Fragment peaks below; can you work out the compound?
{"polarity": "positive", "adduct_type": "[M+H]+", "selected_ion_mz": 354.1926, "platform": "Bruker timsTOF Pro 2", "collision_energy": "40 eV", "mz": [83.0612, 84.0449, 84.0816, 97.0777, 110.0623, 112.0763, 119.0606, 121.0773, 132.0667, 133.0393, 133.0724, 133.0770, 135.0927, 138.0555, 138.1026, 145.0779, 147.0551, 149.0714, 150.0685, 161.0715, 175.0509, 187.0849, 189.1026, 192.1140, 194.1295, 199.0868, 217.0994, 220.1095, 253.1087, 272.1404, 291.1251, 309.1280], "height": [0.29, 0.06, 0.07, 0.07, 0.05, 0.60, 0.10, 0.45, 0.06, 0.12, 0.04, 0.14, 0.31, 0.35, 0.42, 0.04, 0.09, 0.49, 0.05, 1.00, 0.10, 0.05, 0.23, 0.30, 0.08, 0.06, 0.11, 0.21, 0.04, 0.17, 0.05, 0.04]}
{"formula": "C19H23N5O2", "smiles": "c1cn(C)c(C2C(C(=O)Nc3cccnc3C3CC3)CC(=O)N2CC)n1", "name": "(2S,3S)-N-(2-cyclopropylpyridin-3-yl)-1-ethyl-2-(1-methyl-1H-imidazol-2-yl)-5-oxopyrrolidine-3-carboxamide"}
